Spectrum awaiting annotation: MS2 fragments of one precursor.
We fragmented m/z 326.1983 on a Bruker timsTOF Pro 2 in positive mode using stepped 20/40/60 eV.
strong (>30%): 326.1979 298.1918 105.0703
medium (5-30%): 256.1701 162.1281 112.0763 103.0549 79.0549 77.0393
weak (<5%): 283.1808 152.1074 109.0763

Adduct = [M+H]+
Precursor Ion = C18H24N5O+
Formula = C18H23N5O
Groups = amide, benzene ring
Smiles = O=C(C1CCc2nnnn2CC1)N(CCc1ccccc1)C1CC1
